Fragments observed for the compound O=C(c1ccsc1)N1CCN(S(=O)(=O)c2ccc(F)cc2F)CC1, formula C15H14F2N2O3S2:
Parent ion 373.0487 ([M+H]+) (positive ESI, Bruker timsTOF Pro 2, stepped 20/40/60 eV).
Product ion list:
>30%: m/z 110.9903
5-30%: m/z 248.9834 268.0033 373.0444
CCS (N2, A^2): 177.6
